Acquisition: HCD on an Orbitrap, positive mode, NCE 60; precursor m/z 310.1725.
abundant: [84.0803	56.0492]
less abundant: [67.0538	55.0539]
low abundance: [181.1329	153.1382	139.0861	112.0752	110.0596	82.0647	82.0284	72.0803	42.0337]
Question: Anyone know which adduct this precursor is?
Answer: [M+H]+
Question: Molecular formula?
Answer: C16H21F2N3O
Question: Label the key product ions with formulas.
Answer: 110.0596 C6H8NO+, 84.0803 C5H10N+, 67.0538 C5H7+, 56.0492 C3H6N+, 55.0539 C4H7+
Question: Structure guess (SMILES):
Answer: O=C(Nc1cc(F)ccc1F)N1CCCC(N2CCCC2)C1
